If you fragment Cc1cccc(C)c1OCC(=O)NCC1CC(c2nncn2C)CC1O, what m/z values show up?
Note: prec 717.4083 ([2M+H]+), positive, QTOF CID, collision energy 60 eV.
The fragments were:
abundant (over 30%)	341.1966 [C19H25N4O2+]	359.2078 [C19H27N4O3+]
less abundant (5 to 30%)	110.0717 [C5H8N3+]	139.0751 [C8H11O2+]	148.0880 [C8H10N3+]	161.0941	162.1043 [C9H12N3+]	177.1130 [C9H13N4+]	179.1298 [C9H15N4+]	220.1328 [C13H18NO2+]	221.1557
low abundance (up to 5%)	193.1091 [C9H13N4O+]	197.1422	219.1262 [C11H15N4O+]
CCS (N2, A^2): 268.2
